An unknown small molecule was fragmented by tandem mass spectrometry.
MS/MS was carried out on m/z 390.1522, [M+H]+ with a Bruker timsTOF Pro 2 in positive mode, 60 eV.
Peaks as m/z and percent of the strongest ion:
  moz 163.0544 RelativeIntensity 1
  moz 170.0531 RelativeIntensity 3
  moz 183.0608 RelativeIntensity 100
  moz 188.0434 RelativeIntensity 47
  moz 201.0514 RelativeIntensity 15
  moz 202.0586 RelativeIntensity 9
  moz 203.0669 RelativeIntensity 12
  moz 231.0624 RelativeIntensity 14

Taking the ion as [M+H]+, the neutral mass is 390.1522 - 1.0073 = 389.1449 Da.
Mass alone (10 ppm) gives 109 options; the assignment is C21H21F2NO4, error +2.7 ppm, RDBE 11.
Consistent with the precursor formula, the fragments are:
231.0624 C14H9F2O+, loss of C7H13NO3
203.0669 C13H9F2+, loss of C8H13NO4
202.0586 C13H8F2+, loss of C8H14NO4
201.0514 C13H7F2+, loss of C8H15NO4
188.0434 C12H6F2+, loss of C9H16NO4
183.0608 C13H8F+, loss of C8H14FNO4
170.0531 C12H7F+, loss of C9H15FNO4
Everything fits Cc1cc(F)ccc1-c1ccc(C(=O)N(CC(=O)O)C2CCOCC2)cc1F, a C21H21F2NO4 molecule.
A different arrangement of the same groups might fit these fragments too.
